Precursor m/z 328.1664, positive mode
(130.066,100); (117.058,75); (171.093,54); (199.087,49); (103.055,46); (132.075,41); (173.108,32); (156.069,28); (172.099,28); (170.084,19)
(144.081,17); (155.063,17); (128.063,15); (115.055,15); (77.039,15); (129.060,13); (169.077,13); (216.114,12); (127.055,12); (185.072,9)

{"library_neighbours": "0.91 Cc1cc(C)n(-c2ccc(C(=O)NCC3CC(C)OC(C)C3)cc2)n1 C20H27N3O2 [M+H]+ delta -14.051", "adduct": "[M+H]+", "candidate_formulas": "C12H27Cl2N5O (-0.4 ppm), C18H21N3O3 (+2.5 ppm), C13H21F4N3O2 (+6.5 ppm), C11H26N3O6P (+9.8 ppm); 36 CHNOPSFCl formulas within 10 ppm", "formula": "C18H21N3O3", "smiles": "Cc1cc(C)n(-c2ccc(C(=O)NC3CCC(C(=O)O)C3)cc2)n1", "instrument": "Bruker timsTOF Pro 2", "collision_energy": "60 eV", "ccs": "187.2"}
